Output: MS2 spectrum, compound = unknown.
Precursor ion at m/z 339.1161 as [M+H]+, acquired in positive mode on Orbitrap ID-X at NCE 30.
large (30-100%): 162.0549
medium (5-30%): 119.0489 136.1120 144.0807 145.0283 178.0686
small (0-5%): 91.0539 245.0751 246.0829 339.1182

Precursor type [M+H]+; M(neutral) = 339.1161 - 1.0073 = 338.1088 Da.
Formula: C19H18N2O2S, -0.2 ppm, RDBE 12 (one of 39 candidates at 5 ppm).
Fragment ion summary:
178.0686 C10H12NS+, loss of C9H7NO2
162.0549 C9H8NO2+, loss of C10H11NS
145.0283 C9H5O2+, loss of C10H14N2S
136.1120 C9H14N+, loss of C10H5NO2S
119.0489 C8H7O+, loss of C11H12N2OS
ID: CCc1cccc(C)c1NC(=S)NC(=O)c1cc2ccccc2o1  FORMULA: C19H18N2O2S
